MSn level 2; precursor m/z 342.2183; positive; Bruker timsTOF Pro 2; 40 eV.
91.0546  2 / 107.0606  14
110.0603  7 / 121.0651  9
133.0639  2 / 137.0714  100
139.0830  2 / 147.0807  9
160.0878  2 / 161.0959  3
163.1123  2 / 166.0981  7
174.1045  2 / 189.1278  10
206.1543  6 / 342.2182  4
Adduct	[M+H]+
Neutral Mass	341.2103
Candidate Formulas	C20H27N3O2 (+2.0 ppm), C19H32ClNO2 (-3.3 ppm), C13H32FN5S2 (+7.9 ppm); 30 CHNOPSFCl formulas within 10 ppm
Formula	C20H27N3O2
Fragments	189.1278 C13H17O+, 147.0807 C10H11O+, 137.0714 C7H9N2O+, 121.0651 C8H9O+, 107.0606 C6H7N2+
Name	3-(3-methoxyphenyl)-2,2-dimethyl-1-({1H,4H,6H,7H-pyrano[4,3-c]pyrazol-3-yl}methyl)pyrrolidine
Smiles	c1(CN2CCC(c3cccc(OC)c3)C2(C)C)n[nH]c2c1COCC2
